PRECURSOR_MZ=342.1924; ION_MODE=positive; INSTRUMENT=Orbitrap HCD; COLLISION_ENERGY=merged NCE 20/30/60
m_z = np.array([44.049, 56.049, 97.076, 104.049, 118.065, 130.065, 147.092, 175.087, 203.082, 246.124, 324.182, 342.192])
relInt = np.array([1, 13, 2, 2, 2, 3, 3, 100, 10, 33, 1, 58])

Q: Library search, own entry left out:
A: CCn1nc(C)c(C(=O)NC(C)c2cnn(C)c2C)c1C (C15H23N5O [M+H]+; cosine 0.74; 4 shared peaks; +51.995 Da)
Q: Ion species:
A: [M+H]+
Q: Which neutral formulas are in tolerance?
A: C18H23N5O2 (-0.2 ppm), C13H26F3N5S (-2.9 ppm), C12H29Cl2N7 (-3.0 ppm), C15H24FN5O3 (-3.5 ppm); 16 CHNOPSFCl formulas within 5 ppm
Q: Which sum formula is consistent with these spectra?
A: C18H23N5O2
Q: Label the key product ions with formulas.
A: 246.124 C13H16N3O2+; 203.082 C11H11N2O2+; 175.087 C10H11N2O+; 56.049 C3H6N+
Q: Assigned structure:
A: Cc1cc(C)n(CCNC(=O)CN2CCN(c3ccccc3)C2=O)n1
